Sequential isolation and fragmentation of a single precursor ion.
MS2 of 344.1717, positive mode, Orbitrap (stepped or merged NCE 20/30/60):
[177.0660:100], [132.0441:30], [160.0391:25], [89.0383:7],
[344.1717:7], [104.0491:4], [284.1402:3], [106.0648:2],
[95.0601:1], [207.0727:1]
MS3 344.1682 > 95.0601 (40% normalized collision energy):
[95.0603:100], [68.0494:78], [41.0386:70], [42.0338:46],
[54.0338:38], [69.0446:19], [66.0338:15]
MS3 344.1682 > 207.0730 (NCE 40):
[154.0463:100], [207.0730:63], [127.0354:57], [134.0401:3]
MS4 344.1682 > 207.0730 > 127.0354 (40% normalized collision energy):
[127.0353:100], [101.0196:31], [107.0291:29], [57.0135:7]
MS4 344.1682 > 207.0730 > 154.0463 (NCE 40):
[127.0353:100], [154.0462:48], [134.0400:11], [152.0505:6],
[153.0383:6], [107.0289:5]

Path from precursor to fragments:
C17H22N5O3+ -(C12H15N3O3)-> C5H7N2+
- The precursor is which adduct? [M+H]+
- Deduce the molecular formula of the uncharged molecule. C17H21N5O3
- Substance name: ({4-[4-(3-methyl-1,2,4-oxadiazol-5-yl)piperidine-1-carbonyl]phenyl}methyl)urea
- Write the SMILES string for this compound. Cc1noc(C2CCN(C(=O)c3ccc(CNC(N)=O)cc3)CC2)n1
